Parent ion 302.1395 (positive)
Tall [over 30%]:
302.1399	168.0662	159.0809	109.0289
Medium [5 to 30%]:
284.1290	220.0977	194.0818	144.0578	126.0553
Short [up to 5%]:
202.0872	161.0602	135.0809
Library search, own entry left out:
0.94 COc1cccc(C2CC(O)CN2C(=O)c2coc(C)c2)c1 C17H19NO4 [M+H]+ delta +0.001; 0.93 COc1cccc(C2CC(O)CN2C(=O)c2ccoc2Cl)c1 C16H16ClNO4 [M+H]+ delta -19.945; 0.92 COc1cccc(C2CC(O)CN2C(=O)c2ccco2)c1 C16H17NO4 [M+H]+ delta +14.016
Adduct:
[M+H]+
Which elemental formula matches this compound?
C17H19NO4
Q: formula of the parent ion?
C17H20NO4+
Exercise: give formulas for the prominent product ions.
168.0662 C8H10NO3+; 159.0809 C11H11O+; 109.0289 C6H5O2+
Candidate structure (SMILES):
COc1cccc(C2CC(O)CN2C(=O)c2occc2C)c1
Instrument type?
Bruker timsTOF Pro 2
CE:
20 eV
Collision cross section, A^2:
169.2
